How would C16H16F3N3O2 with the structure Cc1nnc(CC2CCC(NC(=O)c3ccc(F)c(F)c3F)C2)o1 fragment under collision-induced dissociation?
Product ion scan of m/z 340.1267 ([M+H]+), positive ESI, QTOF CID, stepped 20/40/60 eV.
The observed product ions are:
<x>81.014 99.056 126.092 131.011 159.007 165.103 176.033 340.127</x>
<h>0.03 0.22 0.05 0.15 0.74 0.86 0.06 1.00</h>
<annotation>"" "C4H7N2O+" "C7H12NO+" "C6H2F3+" "C7H2F3O+" "" "C7H5F3NO+" "C16H17F3N3O2+"</annotation>
